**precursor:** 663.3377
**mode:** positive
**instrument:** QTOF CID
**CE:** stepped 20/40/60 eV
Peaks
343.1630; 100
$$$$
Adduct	[2M+Na]+
Formula	C17H24N2O4
